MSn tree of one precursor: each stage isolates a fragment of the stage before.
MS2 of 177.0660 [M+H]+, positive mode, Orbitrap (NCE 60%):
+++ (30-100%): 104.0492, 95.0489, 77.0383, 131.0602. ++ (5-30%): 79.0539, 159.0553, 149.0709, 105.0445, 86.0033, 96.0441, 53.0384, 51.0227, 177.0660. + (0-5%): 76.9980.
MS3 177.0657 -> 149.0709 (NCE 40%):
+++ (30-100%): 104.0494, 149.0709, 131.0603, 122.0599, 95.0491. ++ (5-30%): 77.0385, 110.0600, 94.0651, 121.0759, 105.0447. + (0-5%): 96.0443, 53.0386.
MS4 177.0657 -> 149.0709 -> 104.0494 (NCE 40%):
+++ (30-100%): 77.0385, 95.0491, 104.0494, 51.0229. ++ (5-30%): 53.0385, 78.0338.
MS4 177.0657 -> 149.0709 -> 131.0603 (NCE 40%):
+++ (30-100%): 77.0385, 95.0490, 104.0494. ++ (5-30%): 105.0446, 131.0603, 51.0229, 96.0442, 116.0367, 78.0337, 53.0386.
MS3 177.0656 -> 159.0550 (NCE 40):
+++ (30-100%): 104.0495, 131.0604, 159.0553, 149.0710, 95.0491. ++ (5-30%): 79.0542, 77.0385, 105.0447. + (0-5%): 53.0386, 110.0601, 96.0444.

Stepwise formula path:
C9H9N2O2+ -(CO)-> C8H9N2O+ -(CH3NO)-> C7H6N+
C9H9N2O2+ -(CO)-> C8H9N2O+ -(H2O)-> C8H7N2+
C9H9N2O2+ -(H2O)-> C9H7N2O+
From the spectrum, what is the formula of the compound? C9H8N2O2. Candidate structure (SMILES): Cc1ccn2cnc(C(=O)O)c2c1. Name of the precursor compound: 7-methylimidazo[1,5-a]pyridine-1-carboxylic acid.
